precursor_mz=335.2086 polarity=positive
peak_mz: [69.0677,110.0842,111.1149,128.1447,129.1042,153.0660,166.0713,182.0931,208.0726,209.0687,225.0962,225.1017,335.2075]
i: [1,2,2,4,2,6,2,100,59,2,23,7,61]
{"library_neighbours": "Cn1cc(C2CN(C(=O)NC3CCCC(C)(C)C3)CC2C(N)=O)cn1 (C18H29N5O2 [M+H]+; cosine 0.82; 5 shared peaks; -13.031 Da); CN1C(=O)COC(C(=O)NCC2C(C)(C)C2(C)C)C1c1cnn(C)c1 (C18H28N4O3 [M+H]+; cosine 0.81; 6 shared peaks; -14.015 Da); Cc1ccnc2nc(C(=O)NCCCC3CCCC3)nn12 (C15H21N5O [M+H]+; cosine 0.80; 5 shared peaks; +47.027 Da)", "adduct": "[M+H]+", "neutral_mass": "334.2005", "formula": "C17H26N4O3", "smiles": "O=C(NC1CCCCCCC1)N1CCC(c2cc(=O)[nH]c(=O)[nH]2)C1", "instrument": "Bruker timsTOF Pro 2", "collision_energy": "20 eV", "ccs": "185.3"}
